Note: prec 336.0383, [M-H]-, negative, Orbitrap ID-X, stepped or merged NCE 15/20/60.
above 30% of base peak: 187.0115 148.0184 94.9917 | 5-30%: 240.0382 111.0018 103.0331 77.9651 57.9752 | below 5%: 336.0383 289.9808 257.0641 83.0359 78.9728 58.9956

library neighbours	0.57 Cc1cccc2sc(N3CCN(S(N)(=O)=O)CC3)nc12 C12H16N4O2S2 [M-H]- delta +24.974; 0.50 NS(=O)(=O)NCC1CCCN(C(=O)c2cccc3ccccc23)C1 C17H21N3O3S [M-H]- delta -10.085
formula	C8H15N7O2S3
precursor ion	C8H14N7O2S3-
fragments	240.0382 C8H10N5S2-, 187.0115 C5H7N4S2-, 148.0184 C3H6N3O2S-, 111.0018 C4H3N2S-, 103.0331 C3H7N2S-, 77.9651 NO2S-
rdbe	5
class	Azoles / Thiazoles
smiles	NC(N)=Nc1nc(CSCCC(N)=NS(N)(=O)=O)cs1
name	famotidine
